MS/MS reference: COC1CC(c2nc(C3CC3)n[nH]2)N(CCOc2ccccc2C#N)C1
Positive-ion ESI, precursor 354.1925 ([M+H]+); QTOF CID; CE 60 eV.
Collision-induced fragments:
# tall, above 30% of base peak
80.050; 94.066; 213.103
# medium, 5-30%
77.039; 78.034; 91.055; 93.058; 96.082; 110.071; 119.061; 120.046; 146.061
Ion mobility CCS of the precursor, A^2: 182.7
